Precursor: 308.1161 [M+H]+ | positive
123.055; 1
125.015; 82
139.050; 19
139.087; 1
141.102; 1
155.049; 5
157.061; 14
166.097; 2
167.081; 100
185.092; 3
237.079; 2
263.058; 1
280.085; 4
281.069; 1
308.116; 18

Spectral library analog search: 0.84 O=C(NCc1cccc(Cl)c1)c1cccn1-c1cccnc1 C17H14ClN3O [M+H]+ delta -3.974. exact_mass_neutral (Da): 307.1088. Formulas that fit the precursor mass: C15H18ClN3O2 (+0.2 ppm), C7H20Cl2FN7O (-0.7 ppm), C8H18ClN9S (-2.0 ppm), C10H21ClF3N3S (-2.8 ppm); 19 CHNOPSFCl formulas within 5 ppm. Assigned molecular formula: C15H18ClN3O2. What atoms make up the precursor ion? C15H19ClN3O2+. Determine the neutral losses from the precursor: C2H4 (ethylene) to 280.085. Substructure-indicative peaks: 125.015 = chlorobenzyl. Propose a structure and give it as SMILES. CCOc1nn(CC)cc1C(=O)NCc1ccc(Cl)cc1. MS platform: Orbitrap ID-X. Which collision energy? NCE 30%.
